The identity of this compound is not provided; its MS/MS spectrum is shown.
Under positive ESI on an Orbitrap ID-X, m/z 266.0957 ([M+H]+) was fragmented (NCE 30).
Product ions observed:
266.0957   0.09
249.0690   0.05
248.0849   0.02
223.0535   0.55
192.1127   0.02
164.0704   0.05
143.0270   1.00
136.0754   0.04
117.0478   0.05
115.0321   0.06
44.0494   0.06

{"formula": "C12H15N3O2S", "smiles": "COc1ccc(NC(=O)CSC2=NCCN2)cc1"}
